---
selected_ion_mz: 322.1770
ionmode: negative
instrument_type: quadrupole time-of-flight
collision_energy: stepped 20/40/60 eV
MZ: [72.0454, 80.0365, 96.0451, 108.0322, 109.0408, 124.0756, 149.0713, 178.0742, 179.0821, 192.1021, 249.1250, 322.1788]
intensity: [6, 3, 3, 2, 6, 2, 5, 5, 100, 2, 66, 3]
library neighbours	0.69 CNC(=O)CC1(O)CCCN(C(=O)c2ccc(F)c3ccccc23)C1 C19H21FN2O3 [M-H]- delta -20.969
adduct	[M-H]-
formula	C16H25N3O4
fragments	249.1250 C13H17N2O3-; 179.0821 C9H11N2O2-; 178.0742 C9H10N2O2-; 149.0713 C8H9N2O-; 109.0408 C5H5N2O-; 96.0451 C5H6NO-; 72.0454 C3H6NO-
groups	amide; alcohol; piperidine
smiles	CNC(=O)CC1(O)CCCN(C(=O)c2c(C)noc2C(C)C)C1
